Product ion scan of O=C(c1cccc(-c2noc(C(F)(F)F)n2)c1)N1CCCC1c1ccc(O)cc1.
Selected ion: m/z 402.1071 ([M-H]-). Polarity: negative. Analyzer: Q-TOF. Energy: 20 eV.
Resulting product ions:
132.058 [5%] | 136.997 [20%] | 145.041 [11%] | 289.100 [9%] | 290.107 [3%] | 332.105 [36%] | 402.108 [100%]
Ion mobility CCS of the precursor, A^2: 183.0
